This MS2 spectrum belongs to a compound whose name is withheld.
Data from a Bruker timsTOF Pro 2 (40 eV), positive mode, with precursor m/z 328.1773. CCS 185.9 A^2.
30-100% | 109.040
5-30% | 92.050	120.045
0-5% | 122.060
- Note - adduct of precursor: [M+H]+
- What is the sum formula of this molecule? C17H21N5O2
- Candidate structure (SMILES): Cc1ccc(C(=O)N2CCC(NC(=O)c3cnn(C)c3)CC2)cn1
